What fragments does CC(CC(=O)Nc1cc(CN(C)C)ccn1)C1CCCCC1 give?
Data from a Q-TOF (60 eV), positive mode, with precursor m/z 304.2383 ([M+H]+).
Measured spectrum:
77.0394 | 4 (C6H5+)
78.0346 | 21 (C5H4N+)
79.0550 | 4 (C6H7+)
80.0502 | 2 (C5H6N+)
81.0708 | 4 (C6H9+)
91.0553 | 4 (C7H7+)
93.0709 | 4 (C7H9+)
95.0611 | 100 (C5H7N2+)
107.0613 | 6 (C6H7N2+)
107.0861 | 2 (C8H11+)
108.0689 | 12 (C6H8N2+)
109.1016 | 4 (C8H13+)
